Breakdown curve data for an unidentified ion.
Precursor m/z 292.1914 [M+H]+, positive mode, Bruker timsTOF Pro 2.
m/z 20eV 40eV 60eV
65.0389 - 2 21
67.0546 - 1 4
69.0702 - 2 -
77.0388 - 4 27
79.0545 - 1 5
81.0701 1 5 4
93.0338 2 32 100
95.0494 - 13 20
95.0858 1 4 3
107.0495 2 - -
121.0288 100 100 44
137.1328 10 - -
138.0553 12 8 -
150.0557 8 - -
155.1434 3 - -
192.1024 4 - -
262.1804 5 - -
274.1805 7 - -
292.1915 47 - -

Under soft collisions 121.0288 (C7H5O2+) leads; under hard collisions 93.0338 (C6H5O+) leads.
{"formula": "C17H25NO3", "smiles": "CC(C)(CNC(=O)c1cccc(O)c1)CC1CCOCC1"}
